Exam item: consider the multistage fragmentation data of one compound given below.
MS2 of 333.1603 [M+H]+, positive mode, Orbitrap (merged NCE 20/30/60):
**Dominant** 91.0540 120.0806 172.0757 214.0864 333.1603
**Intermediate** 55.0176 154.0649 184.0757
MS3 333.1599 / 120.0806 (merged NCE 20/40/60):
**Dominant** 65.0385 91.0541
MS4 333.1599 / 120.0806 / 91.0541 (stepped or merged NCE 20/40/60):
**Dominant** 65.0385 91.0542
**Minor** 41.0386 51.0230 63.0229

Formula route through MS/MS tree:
C21H21N2O2+, minus C13H11NO2 gives C8H10N+, minus CH3N gives C7H7+
Neutral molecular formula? C21H20N2O2. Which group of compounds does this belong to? Benzoxazines. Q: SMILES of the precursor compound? CC(=O)Nc1cccc2ccc3c(c12)CN(Cc1ccccc1)CO3.
